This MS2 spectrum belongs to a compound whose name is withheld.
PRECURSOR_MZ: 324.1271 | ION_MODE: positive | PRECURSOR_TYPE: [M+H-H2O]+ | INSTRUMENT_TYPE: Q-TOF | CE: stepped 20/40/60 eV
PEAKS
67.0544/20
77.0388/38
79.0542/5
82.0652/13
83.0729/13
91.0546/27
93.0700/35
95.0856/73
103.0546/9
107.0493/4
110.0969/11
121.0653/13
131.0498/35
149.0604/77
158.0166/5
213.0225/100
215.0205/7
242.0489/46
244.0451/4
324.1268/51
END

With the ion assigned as [M+H-H2O]+, the free molecule has mass 324.1271 + 17.0033 = 341.1304.
10 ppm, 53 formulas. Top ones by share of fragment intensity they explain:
C14H17F2N5O3 +1.3 ppm, 98%
C16H23NO5S +2.0 ppm, 97%
C17H25ClNO2P -2.2 ppm, 98%
C9H18ClF2N9O +3.8 ppm, 98%
The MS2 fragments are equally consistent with C16H23NO5S and with C14H17F2N5O3; C16H23NO5S is the formula (+2.0 ppm, RDBE 6).
Formulas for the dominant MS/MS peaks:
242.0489 C10H12NO4S+, loss of C6H10
213.0225 C9H9O4S+, loss of C7H13N
149.0604 C9H9O2+, loss of C7H13NO2S
131.0498 C9H7O+, loss of C7H15NO3S
95.0856 C7H11+, loss of C9H11NO4S
93.0700 C7H9+, loss of C9H13NO4S
77.0388 C6H5+, loss of C10H17NO4S; phenyl
Record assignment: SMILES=Cc1ccc(S(=O)(=O)NCCCC2(O)CCC2)c(C)c1C(=O)O; formula=C16H23NO5S
